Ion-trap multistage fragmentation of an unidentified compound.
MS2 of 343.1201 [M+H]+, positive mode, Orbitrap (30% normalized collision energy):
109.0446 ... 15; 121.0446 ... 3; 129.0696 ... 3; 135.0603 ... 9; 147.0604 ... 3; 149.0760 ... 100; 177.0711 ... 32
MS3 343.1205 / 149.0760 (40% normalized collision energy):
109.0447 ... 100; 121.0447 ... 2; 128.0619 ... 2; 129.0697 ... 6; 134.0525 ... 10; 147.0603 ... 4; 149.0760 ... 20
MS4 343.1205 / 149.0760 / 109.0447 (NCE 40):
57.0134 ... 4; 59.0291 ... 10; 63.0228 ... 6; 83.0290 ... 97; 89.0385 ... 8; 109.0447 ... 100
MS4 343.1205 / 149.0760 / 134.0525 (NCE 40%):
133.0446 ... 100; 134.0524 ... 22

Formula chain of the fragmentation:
C17H16FN4O3+, minus C7H6N4O3 gives C10H10F+, minus C3H4 gives C7H6F+
C17H16FN4O3+, minus C7H6N4O3 gives C10H10F+, minus CH3 gives C9H7F+
FORMULA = C17H15FN4O3
SMILES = Cn1cc(-c2noc(C3(Cc4ccc(F)cc4)CC3)n2)c(=O)[nH]c1=O
